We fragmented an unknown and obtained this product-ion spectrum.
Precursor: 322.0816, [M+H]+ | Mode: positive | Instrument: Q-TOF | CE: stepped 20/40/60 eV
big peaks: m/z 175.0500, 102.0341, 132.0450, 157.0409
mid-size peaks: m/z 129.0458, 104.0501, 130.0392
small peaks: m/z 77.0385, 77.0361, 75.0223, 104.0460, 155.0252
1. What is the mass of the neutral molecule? 321.0750
2. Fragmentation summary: 175.0500 C9H7N2O2+; 157.0409 C9H5N2O+; 132.0450 C8H6NO+; 129.0458 C8H5N2+; 104.0501 C7H6N+; 102.0341 C7H4N+; 77.0385 C6H5+; 75.0223 C6H3+
3. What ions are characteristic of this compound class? 77.0385 = phenyl
4. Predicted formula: C17H11N3O4
5. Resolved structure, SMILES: C1(=O)NC(=O)c2c(NC(=O)COc3ccc(C#N)cc3)cccc21
